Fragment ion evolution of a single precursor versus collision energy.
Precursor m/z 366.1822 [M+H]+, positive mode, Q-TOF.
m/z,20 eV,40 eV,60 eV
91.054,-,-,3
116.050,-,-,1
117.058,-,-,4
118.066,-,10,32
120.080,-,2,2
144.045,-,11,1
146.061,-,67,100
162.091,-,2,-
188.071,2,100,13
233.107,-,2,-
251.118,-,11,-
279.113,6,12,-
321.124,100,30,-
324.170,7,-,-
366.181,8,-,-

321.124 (C19H17N2O3+) dominates at low energy and 146.061 (C9H8NO+) at high energy.
1. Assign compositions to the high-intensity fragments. 321.124 C19H17N2O3+; 279.113 C17H15N2O2+; 251.118 C16H15N2O+; 188.071 C11H10NO2+; 146.061 C9H8NO+; 144.045 C9H6NO+; 118.066 C8H8N+
2. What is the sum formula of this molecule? C21H23N3O3
3. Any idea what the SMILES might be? CCNC(=O)c1ccc(C)c(NC(=O)c2ccc3c(c2)CCN3C(C)=O)c1
